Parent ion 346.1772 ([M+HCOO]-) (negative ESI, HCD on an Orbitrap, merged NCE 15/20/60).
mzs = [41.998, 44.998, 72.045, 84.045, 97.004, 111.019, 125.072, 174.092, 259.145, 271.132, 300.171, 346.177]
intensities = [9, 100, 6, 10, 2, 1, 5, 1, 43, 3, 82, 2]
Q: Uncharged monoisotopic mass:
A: 301.1790
Q: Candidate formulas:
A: C17H23N3O2 (-0.1 ppm), C8H25FN7O2P (-0.5 ppm), C9H25ClFN7O (-1.1 ppm), C10H23N9S (-2.4 ppm), C12H23F4N3O (+4.2 ppm); 9 CHNOPSFCl formulas within 5 ppm
Q: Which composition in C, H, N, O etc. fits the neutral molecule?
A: C17H23N3O2
Q: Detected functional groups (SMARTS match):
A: urea, benzene ring
Q: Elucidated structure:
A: CCc1onc(C)c1NC(=O)NC(C)c1cc(C)cc(C)c1
